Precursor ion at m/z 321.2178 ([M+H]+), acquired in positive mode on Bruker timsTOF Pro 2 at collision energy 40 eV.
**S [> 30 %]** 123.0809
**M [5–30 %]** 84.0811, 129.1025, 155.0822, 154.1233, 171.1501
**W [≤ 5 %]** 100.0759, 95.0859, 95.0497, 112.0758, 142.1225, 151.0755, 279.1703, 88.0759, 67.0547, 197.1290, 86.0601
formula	C18H28N2O3
smiles	Cc1cc(C(C)C(=O)N2CC(C)C(N3CCOCC3)C2)c(C)o1
